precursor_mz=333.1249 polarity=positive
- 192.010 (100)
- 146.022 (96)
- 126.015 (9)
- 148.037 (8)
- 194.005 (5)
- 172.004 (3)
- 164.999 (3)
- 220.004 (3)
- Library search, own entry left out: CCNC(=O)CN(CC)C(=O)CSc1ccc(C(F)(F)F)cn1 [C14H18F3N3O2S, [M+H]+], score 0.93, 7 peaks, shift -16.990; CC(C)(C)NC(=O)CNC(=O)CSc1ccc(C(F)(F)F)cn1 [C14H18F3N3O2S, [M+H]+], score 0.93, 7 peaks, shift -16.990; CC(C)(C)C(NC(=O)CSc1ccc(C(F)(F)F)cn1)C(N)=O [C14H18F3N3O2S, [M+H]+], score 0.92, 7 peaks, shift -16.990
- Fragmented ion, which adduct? [M+H]+
- Candidate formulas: C15H19F3N2OS (+1.8 ppm), C18H18F2N2S (+5.3 ppm), C10H22F2N4O2S2 (+7.2 ppm), C15H16F4N2O2 (+8.5 ppm); 75 CHNOPSFCl formulas within 10 ppm
- What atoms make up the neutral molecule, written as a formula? C15H19F3N2OS
- Precursor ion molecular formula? C15H20F3N2OS+
- Proposed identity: N-cycloheptyl-2-{[5-(trifluoromethyl)pyridin-2-yl]sulfanyl}acetamide
- Candidate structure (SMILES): O=C(CSc1ccc(C(F)(F)F)cn1)NC1CCCCCC1
- Which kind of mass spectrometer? Bruker timsTOF Pro 2
- Which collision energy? 60 eV
- CCS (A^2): 178.7
